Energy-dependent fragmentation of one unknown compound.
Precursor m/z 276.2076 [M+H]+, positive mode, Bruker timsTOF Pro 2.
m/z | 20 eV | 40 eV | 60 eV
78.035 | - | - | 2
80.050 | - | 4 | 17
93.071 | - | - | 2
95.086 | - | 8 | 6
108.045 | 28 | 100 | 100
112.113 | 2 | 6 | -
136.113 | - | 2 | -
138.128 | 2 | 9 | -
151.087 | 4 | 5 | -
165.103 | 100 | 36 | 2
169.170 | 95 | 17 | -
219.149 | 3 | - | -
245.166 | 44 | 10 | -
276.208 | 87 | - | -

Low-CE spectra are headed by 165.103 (C9H13N2O+); high-CE spectra are headed by 108.045 (C6H6NO+).
{"formula": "C16H25N3O", "smiles": "Cc1c[nH]cc1C(=O)N1CCN(C)C2(CCCCC2)C1"}
